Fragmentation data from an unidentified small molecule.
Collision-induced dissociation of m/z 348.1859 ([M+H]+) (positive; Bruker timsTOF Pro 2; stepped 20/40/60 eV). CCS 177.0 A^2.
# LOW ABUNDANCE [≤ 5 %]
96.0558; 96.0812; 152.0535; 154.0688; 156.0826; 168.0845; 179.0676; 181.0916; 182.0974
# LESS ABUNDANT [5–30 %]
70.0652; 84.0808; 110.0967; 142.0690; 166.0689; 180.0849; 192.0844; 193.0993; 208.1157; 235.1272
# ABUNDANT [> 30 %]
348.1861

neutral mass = 347.1780
precursor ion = C17H26N5OS+
fragments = 235.1272 C13H19N2S+, 208.1157 C12H18NS+, 142.0690 C7H12NS+
diagnostic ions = 84.0808 = tetrahydropyridinium (piperidine type)
formula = C17H25N5OS
rdbe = 8
groups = amide, piperidine, thiazole
smiles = CC(C(=O)N1CCCCC1c1nc(C(C)(C)C)cs1)n1cncn1
name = 1-[2-(4-tert-butyl-1,3-thiazol-2-yl)piperidin-1-yl]-2-(1H-1,2,4-triazol-1-yl)propan-1-one
